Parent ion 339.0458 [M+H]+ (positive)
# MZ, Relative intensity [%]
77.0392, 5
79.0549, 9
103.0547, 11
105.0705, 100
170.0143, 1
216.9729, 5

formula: C16H15ClO4S
fragments: 216.9729 C8H6ClO3S+, 105.0705 C8H9+, 103.0547 C8H7+, 79.0549 C6H7+, 77.0392 C6H5+
smiles: O=S(=O)(CCc1ccccc1)c1cc2c(cc1Cl)OCCO2
instrument: Bruker timsTOF Pro 2
collision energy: 40 eV
ccs: 179.3
